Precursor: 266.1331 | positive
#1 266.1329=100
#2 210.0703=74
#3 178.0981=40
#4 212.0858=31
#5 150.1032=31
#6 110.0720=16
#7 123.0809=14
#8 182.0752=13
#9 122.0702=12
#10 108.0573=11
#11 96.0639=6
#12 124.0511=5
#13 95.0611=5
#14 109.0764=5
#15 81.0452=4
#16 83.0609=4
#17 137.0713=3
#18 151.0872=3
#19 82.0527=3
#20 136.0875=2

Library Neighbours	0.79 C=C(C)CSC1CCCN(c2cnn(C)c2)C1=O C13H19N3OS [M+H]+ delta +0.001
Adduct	[M+H]+
Formula	C13H19N3OS
Groups	lactam; thioether; pyrazole
Name	3-(but-2-en-1-ylsulfanyl)-1-(1-methyl-1H-pyrazol-4-yl)piperidin-2-one
Smiles	CC=CCSC1CCCN(c2cnn(C)c2)C1=O
Instrument	Bruker timsTOF Pro 2
Collision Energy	stepped 20/40/60 eV
